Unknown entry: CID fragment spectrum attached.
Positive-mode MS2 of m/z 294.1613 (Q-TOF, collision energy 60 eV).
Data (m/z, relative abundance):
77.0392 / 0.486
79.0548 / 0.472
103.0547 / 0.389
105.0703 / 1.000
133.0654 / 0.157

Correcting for [M+H]+, the parent compound comes out at 294.1613 - 1.0073 = 293.1540 Da.
Taking C18H19N3O from the 15 candidates at 10 ppm (+4.1 ppm error, RDBE 11).
Peak-by-peak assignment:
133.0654 C9H9O+, loss of C9H11N3
105.0703 C8H9+, loss of C10H11N3O
103.0547 C8H7+, loss of C10H13N3O
77.0392 C6H5+, loss of C12H15N3O; phenyl
Substructure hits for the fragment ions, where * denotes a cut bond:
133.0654 *C(=O)c1ccc(C)cc1C
105.0703 *c1ccc(C)cc1C
103.0547 *c1ccc(C)cc1C
Verdict: Cc1ccc(C(=O)N(CCC#N)Cc2ccccn2)c(C)c1 (formula C18H19N3O).
